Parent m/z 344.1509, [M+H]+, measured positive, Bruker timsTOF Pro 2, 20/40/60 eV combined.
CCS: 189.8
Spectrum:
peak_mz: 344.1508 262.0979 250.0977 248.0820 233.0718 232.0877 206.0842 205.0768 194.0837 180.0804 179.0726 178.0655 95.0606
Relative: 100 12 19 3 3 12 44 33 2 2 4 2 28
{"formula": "C20H17N5O", "groups": "amide; benzene ring; pyridine; pyrazole", "smiles": "n1c(-c2ccncc2)cc(C(=O)NCc2ccnn2C)c2ccccc12", "name": "N-[(1-methyl-1H-pyrazol-5-yl)methyl]-2-(pyridin-4-yl)quinoline-4-carboxamide"}
